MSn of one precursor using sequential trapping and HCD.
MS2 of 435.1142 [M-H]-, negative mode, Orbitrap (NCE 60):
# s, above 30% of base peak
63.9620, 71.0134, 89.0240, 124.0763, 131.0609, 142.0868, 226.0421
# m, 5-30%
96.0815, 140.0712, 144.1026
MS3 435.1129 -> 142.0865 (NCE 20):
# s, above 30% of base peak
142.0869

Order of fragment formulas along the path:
C21H24ClN2O4S- -(C14H12ClNO2S)-> C7H12NO2-
Formula	C21H25ClN2O4S
Smiles	C(CCCCC(=O)O)CNC1c2ccccc2N(C)S(=O)(=O)c2cc(Cl)ccc21
Name	Tianeptine
